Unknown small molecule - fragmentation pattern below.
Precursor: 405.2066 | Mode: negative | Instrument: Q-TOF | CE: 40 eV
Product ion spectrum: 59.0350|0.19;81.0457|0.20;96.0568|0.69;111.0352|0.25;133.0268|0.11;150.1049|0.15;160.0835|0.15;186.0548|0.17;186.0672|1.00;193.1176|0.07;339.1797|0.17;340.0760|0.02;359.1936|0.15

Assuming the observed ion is [M+HCOO]-, M is 405.2066 - 44.9982 = 360.2084 Da.
Taking C18H25FN6O from the 37 candidates at 10 ppm (+2.8 ppm error, RDBE 9).
Sub-formulas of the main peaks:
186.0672 C10H8N3O-, loss of C9H18FN3O2
111.0352 C5H4FN2-, loss of C14H22N4O3
96.0568 C4H6N3-, loss of C15H20FN3O3
81.0457 C4H5N2-, loss of C15H21FN4O3
For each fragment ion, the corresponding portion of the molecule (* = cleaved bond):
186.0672 *C(=O)NC1CCN(c2ncccc2*)C1
111.0352 *N(*)c1ncccc1F
96.0568 *NCc1nccn1*
Spectrum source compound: CC(C)Cn1ccnc1CNC(=O)NC1CCN(c2ncccc2F)C1, C18H25FN6O.
